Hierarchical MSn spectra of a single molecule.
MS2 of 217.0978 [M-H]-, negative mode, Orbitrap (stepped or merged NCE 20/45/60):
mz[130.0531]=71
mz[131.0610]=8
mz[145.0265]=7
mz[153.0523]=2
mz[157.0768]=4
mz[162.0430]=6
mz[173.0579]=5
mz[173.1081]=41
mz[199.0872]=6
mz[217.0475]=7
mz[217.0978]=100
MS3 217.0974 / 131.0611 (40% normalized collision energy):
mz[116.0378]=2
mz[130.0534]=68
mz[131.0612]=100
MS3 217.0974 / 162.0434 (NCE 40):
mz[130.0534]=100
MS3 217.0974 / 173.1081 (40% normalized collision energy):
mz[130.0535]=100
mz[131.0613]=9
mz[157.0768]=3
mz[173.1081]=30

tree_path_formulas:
C12H13N2O2-, minus C4H6O2 gives C8H7N2-
C12H13N2O2-, minus CO2 gives C11H13N2-
FORMULA	C12H14N2O2
SMILES	CC(C)(Cc1nc2ccccc2[nH]1)C(=O)O
